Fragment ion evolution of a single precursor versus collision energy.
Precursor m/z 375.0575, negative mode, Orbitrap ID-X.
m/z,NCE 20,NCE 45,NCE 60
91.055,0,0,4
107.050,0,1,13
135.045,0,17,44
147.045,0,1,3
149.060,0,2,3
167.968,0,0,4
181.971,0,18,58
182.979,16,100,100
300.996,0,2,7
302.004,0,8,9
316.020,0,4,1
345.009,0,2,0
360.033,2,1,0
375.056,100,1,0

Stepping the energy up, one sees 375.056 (C18H16ClN2O3S-) lose its lead to 182.979 (C7H4ClN2S-).
Adduct: [M-H]-
Formula: C18H17ClN2O3S
Class: Benzene and substituted derivatives / Methoxybenzenes
Smiles: COc1ccc(CCC(=O)Nc2nc3ccc(Cl)cc3s2)cc1OC
